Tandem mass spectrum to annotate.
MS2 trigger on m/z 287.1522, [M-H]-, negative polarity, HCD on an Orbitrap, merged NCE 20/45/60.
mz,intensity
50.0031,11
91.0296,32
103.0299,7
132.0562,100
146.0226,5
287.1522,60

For [M-H]- the neutral molecule weighs 287.1522 + 1.0073 = 288.1595.
My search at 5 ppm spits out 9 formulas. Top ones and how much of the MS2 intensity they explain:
C8H20N10S +0.6 ppm, 97%
C12H21FN4O3 -1.0 ppm, 28%
C13H25N2O3P -2.8 ppm, 28%
C15H20N4O2 +3.0 ppm, 100%
C14H25ClN2O2 -3.4 ppm, 7%
Best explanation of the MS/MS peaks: C15H20N4O2 (+3.0 ppm, RDBE 8).
Product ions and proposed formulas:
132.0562 C7H6N3-, loss of C8H13NO2
103.0299 C6H3N2-, loss of C9H16N2O2
50.0031 C3N-, loss of C12H19N3O2
Pretty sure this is Cc1nnc2ccc(C(=O)NC3CCOC(C)(C)C3)cn12 - formula checks out as C15H20N4O2.
